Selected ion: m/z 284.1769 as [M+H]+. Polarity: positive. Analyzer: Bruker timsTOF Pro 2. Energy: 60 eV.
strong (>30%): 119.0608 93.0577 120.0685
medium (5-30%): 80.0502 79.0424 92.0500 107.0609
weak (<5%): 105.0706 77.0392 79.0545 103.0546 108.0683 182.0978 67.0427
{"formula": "C17H21N3O", "smiles": "c1ccccc1CCN(Cc1ccncc1)C(=O)NCC"}
